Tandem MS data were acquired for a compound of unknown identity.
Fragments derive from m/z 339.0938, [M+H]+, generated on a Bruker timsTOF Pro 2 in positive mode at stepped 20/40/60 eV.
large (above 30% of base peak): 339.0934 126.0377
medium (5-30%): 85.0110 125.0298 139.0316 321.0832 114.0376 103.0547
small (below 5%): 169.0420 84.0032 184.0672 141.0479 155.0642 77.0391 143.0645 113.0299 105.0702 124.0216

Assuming [M+H]+, subtracting the adduct gives 339.0938 - 1.0073 = 338.0865 Da for the neutral.
Accurate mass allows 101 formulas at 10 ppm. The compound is C16H19ClN2O2S (+2.8 ppm, 8 rings plus double bonds).
Product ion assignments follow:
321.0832 C16H18ClN2OS+, loss of water (H2O)
139.0316 C8H8Cl+, loss of C8H12N2O2S
126.0377 C6H8NS+, loss of C10H12ClNO2
125.0298 C6H7NS+, loss of C10H13ClNO2
114.0376 C5H8NS+, loss of C11H12ClNO2
The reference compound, c1(CCNC(=O)COc2cc(C)c(Cl)c(C)c2)csc(C)n1, has the formula C16H19ClN2O2S.
